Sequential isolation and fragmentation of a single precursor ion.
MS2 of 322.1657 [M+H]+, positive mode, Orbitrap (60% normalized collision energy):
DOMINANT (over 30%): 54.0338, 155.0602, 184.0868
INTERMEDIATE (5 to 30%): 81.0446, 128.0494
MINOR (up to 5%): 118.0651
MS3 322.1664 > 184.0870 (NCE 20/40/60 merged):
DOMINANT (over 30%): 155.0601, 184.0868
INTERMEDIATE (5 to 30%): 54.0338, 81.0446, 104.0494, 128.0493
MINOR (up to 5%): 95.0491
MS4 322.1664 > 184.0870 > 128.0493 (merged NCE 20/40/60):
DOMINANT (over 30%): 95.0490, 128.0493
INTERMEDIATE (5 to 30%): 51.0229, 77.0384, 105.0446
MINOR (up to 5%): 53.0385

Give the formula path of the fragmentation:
C18H20N5O+ -(C7H10N2O)-> C11H10N3+ -(C2H4N2)-> C9H6N+
{"formula": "C18H19N5O", "smiles": "COC1(c2ccnn2C)CN(c2ccnc(-c3ccccc3)n2)C1"}
